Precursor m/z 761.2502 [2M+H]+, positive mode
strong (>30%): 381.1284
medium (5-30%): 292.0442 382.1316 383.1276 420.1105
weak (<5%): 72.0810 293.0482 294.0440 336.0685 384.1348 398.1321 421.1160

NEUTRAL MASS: 380.1206
FORMULA: C18H21FN2O4S
FRAGMENTS: 292.0442 C14H11FNO3S+, 72.0810 C4H10N+
RDBE: 9
SMILES: Cc1ccc(S(=O)(=O)Nc2ccc(F)cc2)cc1C(=O)N(CC)CCO
NAME: N-ethyl-5-[(4-fluorophenyl)sulfamoyl]-N-(2-hydroxyethyl)-2-methylbenzamide
INSTRUMENT: Bruker timsTOF Pro 2
COLLISION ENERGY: 40 eV
CCS: 252.0
